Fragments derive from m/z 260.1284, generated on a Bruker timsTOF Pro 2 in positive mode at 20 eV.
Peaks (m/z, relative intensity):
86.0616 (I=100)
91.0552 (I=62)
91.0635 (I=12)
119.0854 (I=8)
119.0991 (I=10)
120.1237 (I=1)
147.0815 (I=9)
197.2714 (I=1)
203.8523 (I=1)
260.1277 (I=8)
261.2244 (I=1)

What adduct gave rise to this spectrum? [M+H-H2O]+
Formula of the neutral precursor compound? C15H19NO4
Structural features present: carboxylic acid; amide; benzene ring; morpholine
Write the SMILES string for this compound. CC(Cc1ccccc1)C(=O)N1CCOCC1C(=O)O
Compound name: 4-(2-methyl-3-phenylpropanoyl)morpholine-3-carboxylic acid
